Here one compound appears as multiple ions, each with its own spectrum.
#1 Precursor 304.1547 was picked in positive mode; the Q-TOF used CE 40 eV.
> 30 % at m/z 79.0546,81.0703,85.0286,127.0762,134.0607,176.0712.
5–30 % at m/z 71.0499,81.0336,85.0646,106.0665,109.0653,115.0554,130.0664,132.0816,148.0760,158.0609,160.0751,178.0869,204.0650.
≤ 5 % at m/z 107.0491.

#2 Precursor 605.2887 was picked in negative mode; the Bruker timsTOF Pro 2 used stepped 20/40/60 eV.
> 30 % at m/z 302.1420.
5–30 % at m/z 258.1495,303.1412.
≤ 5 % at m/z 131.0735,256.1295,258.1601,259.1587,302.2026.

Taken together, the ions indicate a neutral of 303.1474 from 304.1547 as [M+H]+; 303.1480 from 605.2887 as [2M-H]-.
Based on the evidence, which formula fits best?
C17H21NO4
Label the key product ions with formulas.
from the [2M-H]- precursor, 302.1420 C17H20NO4-; 258.1495 C16H20NO2-
Annotation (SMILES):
O=C(CCC1CCCO1)Nc1ccc(C2CC2C(=O)O)cc1
